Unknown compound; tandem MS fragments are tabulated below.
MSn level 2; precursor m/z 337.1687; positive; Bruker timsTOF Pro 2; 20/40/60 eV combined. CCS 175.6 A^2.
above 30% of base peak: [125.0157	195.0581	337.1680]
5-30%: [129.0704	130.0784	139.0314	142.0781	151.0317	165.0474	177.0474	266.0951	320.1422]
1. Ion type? [M+H]+
2. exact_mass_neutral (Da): 336.1605
3. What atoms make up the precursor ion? C18H26ClN2O2+
4. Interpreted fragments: 320.1422 C18H23ClNO2+; 195.0581 C11H12ClO+; 151.0317 C9H8Cl+; 142.0781 C11H10+; 125.0157 C7H6Cl+
5. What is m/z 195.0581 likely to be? C11H12ClO+
6. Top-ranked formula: C18H25ClN2O2
7. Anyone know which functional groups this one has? amide; secondary amine; benzene ring; piperazine; aryl chloride
8. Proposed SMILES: CC1(C)CN(C(=O)C2(c3ccccc3Cl)CCOCC2)CCN1
